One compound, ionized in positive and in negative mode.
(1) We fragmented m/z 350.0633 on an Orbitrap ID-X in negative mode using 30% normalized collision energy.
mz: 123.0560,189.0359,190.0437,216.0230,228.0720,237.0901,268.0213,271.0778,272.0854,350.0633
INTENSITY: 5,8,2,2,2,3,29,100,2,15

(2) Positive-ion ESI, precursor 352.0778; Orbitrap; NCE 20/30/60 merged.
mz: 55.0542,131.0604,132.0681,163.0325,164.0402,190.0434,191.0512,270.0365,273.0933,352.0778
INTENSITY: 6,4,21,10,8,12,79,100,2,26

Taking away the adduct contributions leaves 351.0706 from 350.0633 as [M-H]-, 351.0705 from 352.0778 as [M+H]+.
Q: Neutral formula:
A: C15H17N3O3S2
Q: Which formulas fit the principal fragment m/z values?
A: from the [M-H]- precursor, 271.0778 C14H13N3OS-; 268.0213 C10H10N3O2S2-
Q: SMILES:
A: C=CCCC(=O)Nc1nc(-c2ccc(NS(C)(=O)=O)cc2)cs1
